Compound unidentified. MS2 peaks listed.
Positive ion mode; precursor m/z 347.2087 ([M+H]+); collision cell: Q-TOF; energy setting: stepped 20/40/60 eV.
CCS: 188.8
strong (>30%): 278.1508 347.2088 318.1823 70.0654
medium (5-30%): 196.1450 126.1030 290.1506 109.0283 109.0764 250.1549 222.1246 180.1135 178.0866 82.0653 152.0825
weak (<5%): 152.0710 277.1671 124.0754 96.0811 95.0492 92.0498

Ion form [M+H]+; neutral M computed as 347.2087 - 1.0073 = 346.2014.
My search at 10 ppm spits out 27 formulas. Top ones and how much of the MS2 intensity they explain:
C11H26N10OS +0.7 ppm, 100%
C18H26N4O3 +2.7 ppm, 100%
C13H27ClN8O +5.2 ppm, 100%
Rather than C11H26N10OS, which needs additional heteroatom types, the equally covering C18H26N4O3 is selected (+2.7 ppm, RDBE 8).
My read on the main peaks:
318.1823 C17H24N3O3+, loss of CH3N
278.1508 C14H20N3O3+, loss of C4H7N
196.1450 C10H18N3O+, loss of C8H9NO2
126.1030 C6H12N3+, loss of C12H15NO3
70.0654 C4H8N+, loss of C14H19N3O3; pyrrolinium (proline/pyrrolidine immonium)
Substructure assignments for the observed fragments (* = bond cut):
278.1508 *C(=O)CC(*)C(=O)N1CCC(c2noc(C(C)C)n2)CC1
196.1450 *N1CCC(c2noc(C(C)C)n2)CC1
70.0654 *CN(*)C1CC1
Top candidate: 1-cyclopropyl-4-{4-[5-(propan-2-yl)-1,2,4-oxadiazol-3-yl]piperidine-1-carbonyl}pyrrolidin-2-one, C18H26N4O3, SMILES CC(C)c1nc(C2CCN(C(=O)C3CC(=O)N(C4CC4)C3)CC2)no1
